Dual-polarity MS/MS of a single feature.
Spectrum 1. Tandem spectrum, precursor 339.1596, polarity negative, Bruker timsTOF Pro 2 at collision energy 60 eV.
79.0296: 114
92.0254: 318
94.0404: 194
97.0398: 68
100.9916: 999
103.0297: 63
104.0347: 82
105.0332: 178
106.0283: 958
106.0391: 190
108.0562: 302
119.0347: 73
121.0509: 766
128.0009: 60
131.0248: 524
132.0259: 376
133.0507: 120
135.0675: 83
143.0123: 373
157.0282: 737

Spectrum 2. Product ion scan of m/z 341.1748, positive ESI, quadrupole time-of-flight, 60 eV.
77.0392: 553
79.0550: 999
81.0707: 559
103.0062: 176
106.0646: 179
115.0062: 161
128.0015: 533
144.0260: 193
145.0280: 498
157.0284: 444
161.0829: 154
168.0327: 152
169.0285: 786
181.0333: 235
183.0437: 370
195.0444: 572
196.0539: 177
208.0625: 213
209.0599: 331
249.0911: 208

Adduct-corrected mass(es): 340.1669 from 339.1596 as [M-H]-, 340.1675 from 341.1748 as [M+H]+.
Formula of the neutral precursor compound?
C16H25ClN4O2
Main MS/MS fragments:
from the [M-H]- precursor, 157.0282 C5H6ClN4-; 143.0123 C4H4ClN4-; 121.0509 C5H5N4-; 108.0562 C5H6N3-; 92.0254 C4H2N3-
Structural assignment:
CC(O)(CNc1ncc(Cl)c(NCC(C)(O)C2CC2)n1)C1CC1
Best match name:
1-({5-chloro-2-[(2-cyclopropyl-2-hydroxypropyl)amino]pyrimidin-4-yl}amino)-2-cyclopropylpropan-2-ol
